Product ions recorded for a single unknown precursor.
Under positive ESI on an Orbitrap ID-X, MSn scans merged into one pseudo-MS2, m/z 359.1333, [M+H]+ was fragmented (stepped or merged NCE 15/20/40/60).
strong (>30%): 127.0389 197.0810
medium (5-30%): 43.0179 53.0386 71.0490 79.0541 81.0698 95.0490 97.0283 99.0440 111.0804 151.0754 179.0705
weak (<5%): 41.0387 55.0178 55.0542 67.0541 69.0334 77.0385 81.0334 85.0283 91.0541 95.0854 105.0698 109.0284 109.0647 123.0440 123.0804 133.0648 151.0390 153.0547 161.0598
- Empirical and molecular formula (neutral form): C16H22O9
- Annotated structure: C=CC1C(OC2OC(CO)C(O)C(O)C2O)OC=C2C(=O)OCCC21
- Known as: Sweroside
- Source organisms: Swertia japonica, Lonicera japonica, Gentiana lutea, Swertia punicea and others
